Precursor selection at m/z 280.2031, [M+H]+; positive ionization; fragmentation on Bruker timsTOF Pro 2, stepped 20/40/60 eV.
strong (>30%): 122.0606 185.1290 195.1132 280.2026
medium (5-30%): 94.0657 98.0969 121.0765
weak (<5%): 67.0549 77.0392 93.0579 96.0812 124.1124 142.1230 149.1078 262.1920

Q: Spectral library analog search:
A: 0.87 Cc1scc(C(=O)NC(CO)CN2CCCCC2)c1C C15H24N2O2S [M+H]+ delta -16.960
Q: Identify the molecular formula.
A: C15H25N3O2
Q: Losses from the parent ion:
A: C5H11N (piperidine) to 195.1132
Q: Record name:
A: N-[1-hydroxy-3-(piperidin-1-yl)propan-2-yl]-1,5-dimethyl-1H-pyrrole-2-carboxamide
Q: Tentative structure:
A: Cc1ccc(C(=O)NC(CO)CN2CCCCC2)n1C
